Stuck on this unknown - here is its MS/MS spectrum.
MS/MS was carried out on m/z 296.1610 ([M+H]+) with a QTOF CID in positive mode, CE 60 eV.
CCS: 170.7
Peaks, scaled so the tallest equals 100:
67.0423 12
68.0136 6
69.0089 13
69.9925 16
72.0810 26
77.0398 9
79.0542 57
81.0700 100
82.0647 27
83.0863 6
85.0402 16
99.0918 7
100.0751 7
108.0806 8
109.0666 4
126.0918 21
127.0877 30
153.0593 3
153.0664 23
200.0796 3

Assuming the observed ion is [M+H]+, M is 296.1610 - 1.0073 = 295.1537 Da.
Formula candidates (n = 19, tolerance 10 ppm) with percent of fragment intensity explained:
C14H21N3O4 +1.8 ppm, 99%
C12H23F2N3OS +2.5 ppm, 89%
C8H22N7O3P +5.2 ppm, 90%
C12H18FN7O -6.7 ppm, 95%
Assigned: C14H21N3O4; ppm error +1.8; rings + double bonds 6.
The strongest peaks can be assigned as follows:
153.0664 C7H9N2O2+, loss of C7H13NO2
127.0877 C6H11N2O+, loss of C8H11NO3
126.0918 C7H12NO+, loss of C7H10N2O3
85.0402 C3H5N2O+, loss of C11H17NO3
82.0647 C5H8N+, loss of C9H14N2O4
81.0700 C6H9+, loss of C8H13N3O4
79.0542 C6H7+, loss of C8H15N3O4
72.0810 C4H10N+, loss of C10H12N2O4
69.0089 C2HN2O+, loss of C12H21NO3
Candidate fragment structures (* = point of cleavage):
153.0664 *C(=O)Nc1cc(C(C)C)on1
127.0877 *Nc1cc(C(C)C)on1
81.0700 *C1CCC(*)CC1
79.0542 *C1CCC(*)CC1
Annotation: c1(NC(=O)NC2CCC(C(=O)O)CC2)cc(C(C)C)on1, C14H21N3O4
